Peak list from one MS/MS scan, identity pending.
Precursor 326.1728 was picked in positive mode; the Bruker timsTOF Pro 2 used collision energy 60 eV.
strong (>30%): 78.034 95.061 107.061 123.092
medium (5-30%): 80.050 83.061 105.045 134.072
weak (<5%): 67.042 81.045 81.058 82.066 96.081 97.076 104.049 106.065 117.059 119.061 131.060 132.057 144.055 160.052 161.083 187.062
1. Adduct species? [M+H]+
2. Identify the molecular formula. C16H19N7O
3. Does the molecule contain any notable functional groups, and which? urea; pyridine; pyrazole
4. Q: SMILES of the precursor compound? c1(C)cc(CC(C)NC(=O)Nc2cnn(-c3ccccn3)c2)n[nH]1
5. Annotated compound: 3-[1-(5-methyl-1H-pyrazol-3-yl)propan-2-yl]-1-[1-(pyridin-2-yl)-1H-pyrazol-4-yl]urea
